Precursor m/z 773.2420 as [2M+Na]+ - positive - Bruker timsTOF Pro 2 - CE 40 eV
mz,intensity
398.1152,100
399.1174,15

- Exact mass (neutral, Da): 375.1253
- Which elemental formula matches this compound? C18H21N3O4S
